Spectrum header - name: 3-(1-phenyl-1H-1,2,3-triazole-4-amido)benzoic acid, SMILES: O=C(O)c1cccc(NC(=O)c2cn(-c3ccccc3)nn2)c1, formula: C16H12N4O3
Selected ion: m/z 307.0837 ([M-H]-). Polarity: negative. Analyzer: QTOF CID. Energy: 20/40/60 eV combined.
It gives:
92.0497 <33%> = C6H6N-, 116.0502 <58%>, 132.0446 <11%> = C8H6NO-, 136.0406 <36%> = C7H6NO2-, 160.0405 <10%>,
162.0196 <10%> = C8H4NO3-, 235.0864 <100%>, 307.0833 <10%> = C16H11N4O3-
CCS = 180.5
